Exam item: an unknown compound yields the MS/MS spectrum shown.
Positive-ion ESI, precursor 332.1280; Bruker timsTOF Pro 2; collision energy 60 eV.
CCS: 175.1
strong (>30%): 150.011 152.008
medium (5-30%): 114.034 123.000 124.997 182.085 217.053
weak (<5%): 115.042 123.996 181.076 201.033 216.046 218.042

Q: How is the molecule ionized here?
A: [M+H]+
Q: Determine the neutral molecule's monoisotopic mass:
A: 331.1200
Q: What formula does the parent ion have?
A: C16H19ClN5O+
Q: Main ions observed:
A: 217.053 C12H10ClN2+; 182.085 C12H10N2+; 181.076 C12H9N2+; 150.011 C8H5ClN+; 123.000 C7H4Cl+; 115.042 C8H5N+; 114.034 C8H4N+
Q: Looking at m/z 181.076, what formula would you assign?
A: C12H9N2+
Q: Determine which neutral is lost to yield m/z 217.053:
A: C4H9N3O
Q: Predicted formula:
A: C16H18ClN5O
Q: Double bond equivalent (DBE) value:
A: 10
Q: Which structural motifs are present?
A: methoxy, tertiary amine, nitrile, benzene ring, pyrrolidine, aryl chloride
Q: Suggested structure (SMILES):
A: c1nnc(C2CC(OC)CN2Cc2ccc(Cl)cc2C#N)n1C
